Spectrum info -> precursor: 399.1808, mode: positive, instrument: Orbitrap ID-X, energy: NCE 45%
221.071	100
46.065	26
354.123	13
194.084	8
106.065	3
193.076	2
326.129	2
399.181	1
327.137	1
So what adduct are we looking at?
[M+H]+
Give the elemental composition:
C24H22N4O2
Product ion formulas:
354.123 C22H16N3O2+, 221.071 C14H9N2O+, 46.065 C2H8N+
What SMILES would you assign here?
CN(C)C(=O)Cc1ccc(NC(=O)c2ccc(-n3cnc4ccccc43)cc2)cc1
